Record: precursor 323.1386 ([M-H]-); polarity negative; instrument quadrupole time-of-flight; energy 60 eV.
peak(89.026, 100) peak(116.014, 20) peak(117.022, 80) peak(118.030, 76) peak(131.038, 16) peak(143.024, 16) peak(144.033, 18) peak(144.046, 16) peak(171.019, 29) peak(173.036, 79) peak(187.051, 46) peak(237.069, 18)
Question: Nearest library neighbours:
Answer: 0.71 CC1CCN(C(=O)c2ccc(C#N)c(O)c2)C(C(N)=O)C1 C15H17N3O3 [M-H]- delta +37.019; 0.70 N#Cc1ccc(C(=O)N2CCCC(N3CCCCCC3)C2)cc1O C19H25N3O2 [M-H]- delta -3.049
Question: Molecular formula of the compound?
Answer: C19H20N2O3
Question: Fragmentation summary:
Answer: 173.036 C9H5N2O2-, 118.030 C7H4NO-, 117.022 C7H3NO-
Question: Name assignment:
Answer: 4-[2-(5-ethylfuran-2-yl)piperidine-1-carbonyl]-2-hydroxybenzonitrile
Question: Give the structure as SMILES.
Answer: C1CCCN(C(=O)c2ccc(C#N)c(O)c2)C1c1ccc(CC)o1
